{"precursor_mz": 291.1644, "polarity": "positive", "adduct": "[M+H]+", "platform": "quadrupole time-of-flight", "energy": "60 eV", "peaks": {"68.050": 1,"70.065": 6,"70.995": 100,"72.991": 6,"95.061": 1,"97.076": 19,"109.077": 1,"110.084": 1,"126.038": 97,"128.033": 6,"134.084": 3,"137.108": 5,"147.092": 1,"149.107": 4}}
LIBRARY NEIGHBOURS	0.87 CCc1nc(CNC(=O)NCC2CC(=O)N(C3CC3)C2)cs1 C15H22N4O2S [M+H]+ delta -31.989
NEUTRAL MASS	290.1565
FORMULA	C15H22N4S
SMILES	CCc1nc(CN2CCCC2c2nc(C)c(C)[nH]2)cs1
